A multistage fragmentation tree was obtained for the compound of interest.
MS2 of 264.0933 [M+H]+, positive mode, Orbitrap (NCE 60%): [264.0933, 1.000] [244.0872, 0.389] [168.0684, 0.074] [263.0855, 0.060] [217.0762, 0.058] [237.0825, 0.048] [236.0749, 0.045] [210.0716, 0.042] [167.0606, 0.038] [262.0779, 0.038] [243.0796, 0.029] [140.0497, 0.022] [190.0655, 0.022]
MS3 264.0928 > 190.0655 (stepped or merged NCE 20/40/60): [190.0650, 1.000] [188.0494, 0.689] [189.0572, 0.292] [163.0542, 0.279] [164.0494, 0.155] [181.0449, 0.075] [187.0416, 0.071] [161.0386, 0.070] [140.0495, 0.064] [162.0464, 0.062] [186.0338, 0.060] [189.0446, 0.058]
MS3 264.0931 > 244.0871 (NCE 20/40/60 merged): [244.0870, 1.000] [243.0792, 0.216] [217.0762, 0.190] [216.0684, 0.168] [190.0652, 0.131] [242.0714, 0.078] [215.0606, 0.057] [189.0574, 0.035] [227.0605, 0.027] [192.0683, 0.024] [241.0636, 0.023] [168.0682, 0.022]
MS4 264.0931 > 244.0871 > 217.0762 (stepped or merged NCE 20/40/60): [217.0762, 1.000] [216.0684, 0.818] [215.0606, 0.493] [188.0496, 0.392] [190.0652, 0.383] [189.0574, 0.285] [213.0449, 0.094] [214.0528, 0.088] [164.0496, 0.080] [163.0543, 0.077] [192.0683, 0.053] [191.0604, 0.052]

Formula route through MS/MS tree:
C16H11FN3+ -(FH)-> C16H10N3+ -(CHN)-> C15H9N2+
What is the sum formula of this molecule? C16H10FN3. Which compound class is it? Indoles and derivatives / Pyridoindoles. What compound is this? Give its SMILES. Fc1ccc(-c2ccc3c(c2)[nH]c2ccncc23)cn1.
